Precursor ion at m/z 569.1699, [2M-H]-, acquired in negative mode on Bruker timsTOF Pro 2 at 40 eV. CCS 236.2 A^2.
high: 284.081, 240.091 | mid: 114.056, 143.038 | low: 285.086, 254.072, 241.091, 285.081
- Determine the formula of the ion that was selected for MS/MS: C24H31Cl2N6O6-
- Best-fit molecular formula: C12H16ClN3O3
- Annotated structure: Cc1nn(CC(=O)N2CCC(C(=O)O)C2)c(C)c1Cl
